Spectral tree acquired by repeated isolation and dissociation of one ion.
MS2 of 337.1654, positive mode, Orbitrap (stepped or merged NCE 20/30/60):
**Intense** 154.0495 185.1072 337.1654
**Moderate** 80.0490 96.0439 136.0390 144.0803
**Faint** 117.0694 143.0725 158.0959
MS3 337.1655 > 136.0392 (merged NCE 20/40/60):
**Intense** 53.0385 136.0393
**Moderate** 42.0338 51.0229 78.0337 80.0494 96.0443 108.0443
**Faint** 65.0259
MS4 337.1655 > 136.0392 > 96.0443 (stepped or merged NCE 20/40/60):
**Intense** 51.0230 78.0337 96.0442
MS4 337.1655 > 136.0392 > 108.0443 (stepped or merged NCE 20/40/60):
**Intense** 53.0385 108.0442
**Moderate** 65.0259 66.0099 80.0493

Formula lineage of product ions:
C19H21N4O2+ -(C12H15N3)-> C7H6NO2+ -(C2O)-> C5H6NO+
C19H21N4O2+ -(C12H15N3)-> C7H6NO2+ -(CO)-> C6H6NO+
{"adduct": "[M+H]+", "formula": "C19H20N4O2", "smiles": "Cn1cc(-c2ccc(CCNC(=O)c3cccn(C)c3=O)cc2)cn1", "name": "1-methyl-N-{2-[4-(1-methyl-1H-pyrazol-4-yl)phenyl]ethyl}-2-oxo-1,2-dihydropyridine-3-carboxamide"}
